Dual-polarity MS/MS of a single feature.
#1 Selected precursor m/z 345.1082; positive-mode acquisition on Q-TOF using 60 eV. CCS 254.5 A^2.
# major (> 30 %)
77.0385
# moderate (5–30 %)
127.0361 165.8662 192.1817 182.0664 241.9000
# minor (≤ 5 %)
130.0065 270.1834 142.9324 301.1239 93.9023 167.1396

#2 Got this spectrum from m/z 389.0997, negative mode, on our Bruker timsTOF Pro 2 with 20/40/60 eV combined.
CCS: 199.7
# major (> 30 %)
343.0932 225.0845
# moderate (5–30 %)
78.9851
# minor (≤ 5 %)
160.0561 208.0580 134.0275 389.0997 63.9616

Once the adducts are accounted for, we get 344.1009 from 345.1082 as [M+H]+, 344.1015 from 389.0997 as [M+HCOO]-.
formula	C15H18F2N2O3S
fragments	from the [M+HCOO]- precursor, 343.0932 C15H17F2N2O3S-, 225.0845 C11H11F2N2O-, 160.0561 C10H7FN-, 78.9851 CH3O2S-
smiles	O=C(NC1CCS(=O)(=O)C1)NC1CCCc2c(F)cc(F)cc21
